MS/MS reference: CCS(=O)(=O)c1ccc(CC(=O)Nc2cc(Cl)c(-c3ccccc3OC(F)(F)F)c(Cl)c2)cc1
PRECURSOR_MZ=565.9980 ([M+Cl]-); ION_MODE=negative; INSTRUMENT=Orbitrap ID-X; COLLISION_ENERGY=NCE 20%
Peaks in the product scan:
m/z:
183.0482 209.0271 530.0189
norm. int.:
75 3 100
annotation:
[C9H11O2S-] [C10H9O3S-] [C23H17Cl2F3NO4S-]
